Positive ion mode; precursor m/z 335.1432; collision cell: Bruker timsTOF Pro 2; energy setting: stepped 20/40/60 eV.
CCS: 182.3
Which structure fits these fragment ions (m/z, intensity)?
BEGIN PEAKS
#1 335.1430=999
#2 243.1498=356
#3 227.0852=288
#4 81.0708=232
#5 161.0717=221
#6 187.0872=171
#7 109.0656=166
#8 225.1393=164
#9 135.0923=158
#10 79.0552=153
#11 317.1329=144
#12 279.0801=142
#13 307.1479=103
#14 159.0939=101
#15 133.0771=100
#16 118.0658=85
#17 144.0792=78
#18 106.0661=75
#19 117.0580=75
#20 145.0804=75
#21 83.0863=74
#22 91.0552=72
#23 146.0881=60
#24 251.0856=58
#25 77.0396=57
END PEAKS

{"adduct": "[M+H]+", "neutral_mass": "334.1351", "precursor_ion": "C17H23N2O3S+", "fragments": "243.1498 C15H19N2O+; 227.0852 C10H15N2O2S+; 81.0708 C6H9+", "formula": "C17H22N2O3S", "rdbe": "8", "groups": "amide, aniline nitrogen, sulfonamide, benzene ring", "name": "N-[3-(1,1-dioxo-1lambda6,2-thiazolidin-2-yl)-4-methylphenyl]-1-methyl-3-methylidenecyclobutane-1-carboxamide", "smiles": "C=C1CC(C)(C(=O)Nc2ccc(C)c(N3CCCS3(=O)=O)c2)C1"}
